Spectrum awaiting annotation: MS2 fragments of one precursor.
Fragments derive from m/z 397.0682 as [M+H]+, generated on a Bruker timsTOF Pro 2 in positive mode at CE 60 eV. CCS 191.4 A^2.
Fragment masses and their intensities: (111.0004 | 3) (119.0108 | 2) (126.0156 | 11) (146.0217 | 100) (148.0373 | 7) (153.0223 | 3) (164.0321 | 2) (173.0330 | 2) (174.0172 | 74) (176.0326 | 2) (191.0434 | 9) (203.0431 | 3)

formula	C17H12ClF3N4O2
smiles	C(Cc1nc(-c2ccc(Cl)cc2)no1)NC(=O)c1cncc(C(F)(F)F)c1
